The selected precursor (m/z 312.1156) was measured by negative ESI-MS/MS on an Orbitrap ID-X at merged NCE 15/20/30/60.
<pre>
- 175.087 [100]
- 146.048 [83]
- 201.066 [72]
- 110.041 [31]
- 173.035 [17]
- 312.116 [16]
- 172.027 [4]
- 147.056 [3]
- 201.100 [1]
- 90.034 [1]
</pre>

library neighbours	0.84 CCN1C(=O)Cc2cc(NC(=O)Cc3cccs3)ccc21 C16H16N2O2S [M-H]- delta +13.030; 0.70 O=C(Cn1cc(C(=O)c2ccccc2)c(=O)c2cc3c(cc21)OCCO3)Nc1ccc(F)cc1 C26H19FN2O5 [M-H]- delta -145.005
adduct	[M-H]-
candidate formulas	C9H18ClF2N7O (-0.2 ppm), C11H24ClN3O3S (+0.6 ppm), C17H16FN3O2 (+0.7 ppm), C14H20ClF4N (+2.7 ppm); 19 CHNOPSFCl formulas within 5 ppm
formula	C17H16FN3O2
fragments	201.066 C11H9N2O2-; 175.087 C10H11N2O-; 173.035 C9H5N2O2-; 146.048 C8H6N2O-; 110.041 C6H5FN-
groups	lactam, urea, benzene ring, aryl fluoride
smiles	CCN1C(=O)Cc2cc(NC(=O)Nc3ccc(F)cc3)ccc21
